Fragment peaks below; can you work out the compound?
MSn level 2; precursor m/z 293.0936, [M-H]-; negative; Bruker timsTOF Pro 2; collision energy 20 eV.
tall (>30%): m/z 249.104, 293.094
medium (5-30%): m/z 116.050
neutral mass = 294.1004
precursor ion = C17H13N2O3-
fragments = 249.104 C16H13N2O-; 116.050 C8H6N-
neutral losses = CO2 (carbon dioxide) to 249.104
formula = C17H14N2O3
rdbe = 12
groups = carboxylic acid; amide; benzene ring; indole
smiles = O=C(O)c1cccc(CNC(=O)c2ccc3[nH]ccc3c2)c1
